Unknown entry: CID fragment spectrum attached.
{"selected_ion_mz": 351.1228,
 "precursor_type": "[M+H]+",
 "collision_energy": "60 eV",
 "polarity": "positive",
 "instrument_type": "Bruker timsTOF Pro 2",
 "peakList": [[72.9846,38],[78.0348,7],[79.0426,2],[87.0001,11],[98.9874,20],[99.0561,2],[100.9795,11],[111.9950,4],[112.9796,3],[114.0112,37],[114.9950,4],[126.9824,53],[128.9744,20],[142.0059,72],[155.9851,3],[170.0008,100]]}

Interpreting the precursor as [M+H]+ gives M = 351.1228 - 1.0073, i.e. 350.1155 Da.
Of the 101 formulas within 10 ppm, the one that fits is C16H19ClN4O3 (+2.7 ppm, RDBE 9).
So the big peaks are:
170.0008 C7H5ClNO2+, loss of C9H15N3O
142.0059 C6H5ClNO+, loss of C10H15N3O2
114.0112 C5H5ClN+, loss of C11H15N3O3
111.9950 C5H3ClN+, loss of C11H17N3O3
98.9874 C4H2ClN+, loss of C12H18N3O3
78.0348 C5H4N+, loss of C11H16ClN3O3
Fragment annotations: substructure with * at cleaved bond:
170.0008 *C(=O)c1cnc(OC)c(Cl)c1
142.0059 *c1cnc(OC)c(Cl)c1
114.0112 *c1cnc(*)c(Cl)c1
111.9950 *c1cnc(*)c(Cl)c1
Output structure COc1ncc(C(=O)NC2CCC(Cc3nnc(C)o3)C2)cc1Cl, formula C16H19ClN4O3.
